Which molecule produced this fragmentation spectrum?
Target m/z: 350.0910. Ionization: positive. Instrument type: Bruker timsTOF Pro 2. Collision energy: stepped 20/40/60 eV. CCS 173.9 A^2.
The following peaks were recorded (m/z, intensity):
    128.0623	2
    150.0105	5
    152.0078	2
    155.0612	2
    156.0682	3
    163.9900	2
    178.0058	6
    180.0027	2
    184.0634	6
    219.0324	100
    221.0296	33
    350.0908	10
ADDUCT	[M+H]+
FORMULA	C16H16ClN3O4
GROUPS	carboxylic acid, amide, benzene ring, morpholine, pyrazole, aryl chloride
SMILES	Cn1cc(C(=O)N2CCOC(C(=O)O)C2)c(-c2ccccc2Cl)n1
NAME	4-[3-(2-chlorophenyl)-1-methyl-1H-pyrazole-4-carbonyl]morpholine-2-carboxylic acid
